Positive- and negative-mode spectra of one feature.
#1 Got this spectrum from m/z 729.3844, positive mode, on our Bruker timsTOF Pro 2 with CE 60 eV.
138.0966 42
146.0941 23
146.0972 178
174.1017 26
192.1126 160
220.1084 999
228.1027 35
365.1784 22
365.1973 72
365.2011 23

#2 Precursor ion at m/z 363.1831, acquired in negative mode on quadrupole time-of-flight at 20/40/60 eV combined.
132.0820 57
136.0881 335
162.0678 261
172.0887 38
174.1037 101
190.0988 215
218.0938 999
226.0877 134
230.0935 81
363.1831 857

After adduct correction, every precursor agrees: 364.1886 from 729.3844 as [2M+H]+; 364.1904 from 363.1831 as [M-H]-.
{"formula": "C21H24N4O2", "fragments": "from the [2M+H]+ precursor, 365.1973 C21H25N4O2+; 228.1027 C14H14NO2+; 220.1084 C11H14N3O2+; 192.1126 C10H14N3O+; 146.0972 C10H12N+", "smiles": "Cc1c(C2CC2)n[nH]c1NC(=O)C1CC(=O)N(c2ccc3c(c2)CCC3)C1", "name": "N-(3-cyclopropyl-4-methyl-1H-pyrazol-5-yl)-1-(2,3-dihydro-1H-inden-5-yl)-5-oxopyrrolidine-3-carboxamide"}
